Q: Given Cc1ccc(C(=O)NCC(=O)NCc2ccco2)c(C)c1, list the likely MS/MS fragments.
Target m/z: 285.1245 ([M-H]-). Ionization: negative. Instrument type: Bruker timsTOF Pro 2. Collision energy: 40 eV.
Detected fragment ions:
Peak: 66.0351 / 5
Peak: 69.0365 / 3
Peak: 78.0343 / 9
Peak: 94.0289 / 3
Peak: 96.0461 / 100
Peak: 105.0722 / 8
Peak: 142.0646 / 5
Peak: 144.0835 / 3
Peak: 148.0777 / 2
Peak: 205.0997 / 4
Collision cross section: 173.5
